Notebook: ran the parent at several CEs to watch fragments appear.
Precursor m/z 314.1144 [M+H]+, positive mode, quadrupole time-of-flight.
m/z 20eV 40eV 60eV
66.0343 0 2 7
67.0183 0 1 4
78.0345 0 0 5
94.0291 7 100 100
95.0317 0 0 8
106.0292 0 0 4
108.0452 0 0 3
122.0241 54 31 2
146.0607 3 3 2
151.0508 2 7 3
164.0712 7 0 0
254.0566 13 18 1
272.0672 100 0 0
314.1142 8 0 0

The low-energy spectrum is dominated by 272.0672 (C13H10N3O4+), the high-energy spectrum by 94.0291 (C5H4NO+).
Q: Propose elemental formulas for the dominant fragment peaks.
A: 272.0672 C13H10N3O4+; 254.0566 C13H8N3O3+; 122.0241 C6H4NO2+; 94.0291 C5H4NO+
Q: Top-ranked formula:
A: C16H15N3O4
Q: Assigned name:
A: N-(2-oxo-2,3-dihydro-1,3-benzoxazol-5-yl)-3-(propan-2-yloxy)pyridine-2-carboxamide
Q: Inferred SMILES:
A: CC(C)Oc1cccnc1C(=O)Nc1ccc2oc(=O)[nH]c2c1
